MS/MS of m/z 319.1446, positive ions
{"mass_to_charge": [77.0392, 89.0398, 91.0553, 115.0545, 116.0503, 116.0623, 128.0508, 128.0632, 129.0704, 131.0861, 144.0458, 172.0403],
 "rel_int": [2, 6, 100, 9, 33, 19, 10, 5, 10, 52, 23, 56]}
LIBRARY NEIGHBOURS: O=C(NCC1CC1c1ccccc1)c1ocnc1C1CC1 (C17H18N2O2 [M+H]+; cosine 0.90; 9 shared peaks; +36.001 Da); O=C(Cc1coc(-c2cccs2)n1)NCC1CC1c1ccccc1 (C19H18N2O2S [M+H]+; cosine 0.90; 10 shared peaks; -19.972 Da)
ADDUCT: [M+H]+
NEUTRAL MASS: 318.1368
FORMULA: C20H18N2O2
FRAGMENTS: 172.0403 C10H6NO2+; 131.0861 C10H11+; 91.0553 C7H7+
SMILES: CC1Cc2ccccc2C1NC(=O)c1c[nH]c2ccccc2c1=O
INSTRUMENT: Bruker timsTOF Pro 2
COLLISION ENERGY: 60 eV
